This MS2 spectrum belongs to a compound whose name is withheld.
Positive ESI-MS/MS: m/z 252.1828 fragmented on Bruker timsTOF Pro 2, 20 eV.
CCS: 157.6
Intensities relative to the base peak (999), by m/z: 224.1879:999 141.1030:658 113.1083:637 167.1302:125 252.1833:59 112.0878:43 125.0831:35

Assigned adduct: [M+H]+. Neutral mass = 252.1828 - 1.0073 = 251.1755 Da.
Mass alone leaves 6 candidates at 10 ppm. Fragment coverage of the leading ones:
C9H22FN5O2 -0.9 ppm, 66%
C10H26N3O2P -2.9 ppm, 72%
C12H21N5O +3.6 ppm, 100%
C11H25NO5 +9.0 ppm, 0%
C9H25N5OS -9.8 ppm, 26%
The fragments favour C12H21N5O (+3.6 ppm; RDBE 5).
Going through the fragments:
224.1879 C11H22N5+, loss of carbon monoxide (CO)
167.1302 C8H15N4+, loss of C4H7NO
141.1030 C7H13N2O+, loss of C5H9N3
125.0831 C5H9N4+, loss of C7H13NO
113.1083 C6H13N2+, loss of C6H9N3O
112.0878 C5H10N3+, loss of C7H12N2O
Fragmentation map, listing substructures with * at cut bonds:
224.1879 *NCCN(Cc1ncnn1C(C)C)C(*)CC
167.1302 *CCN(*)Cc1ncnn1C(C)C
141.1030 *CN1CCNC(=O)C1CC
112.0878 *c1ncnn1C(C)C
The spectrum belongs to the C12H21N5O compound CCC1C(=O)NCCN1Cc1ncnn1C(C)C.
